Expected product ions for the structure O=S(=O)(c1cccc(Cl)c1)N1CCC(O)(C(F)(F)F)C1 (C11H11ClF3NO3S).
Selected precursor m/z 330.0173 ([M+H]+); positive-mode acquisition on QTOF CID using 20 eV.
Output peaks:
111.000 : 27, 138.053 : 59, 154.048 : 28, 174.962 : 62, 330.018 : 100
